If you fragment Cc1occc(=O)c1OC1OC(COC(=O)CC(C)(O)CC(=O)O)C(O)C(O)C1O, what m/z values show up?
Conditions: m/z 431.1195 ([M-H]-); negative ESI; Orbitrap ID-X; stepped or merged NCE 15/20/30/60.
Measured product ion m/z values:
-----
41.003, 46
57.034, 686
59.013, 76
69.034, 47
71.013, 36
97.029, 191
99.045, 592
101.024, 136
113.024, 20
125.024, 999
143.035, 21
161.045, 56
203.055, 26
329.086, 33
431.118, 31
-----
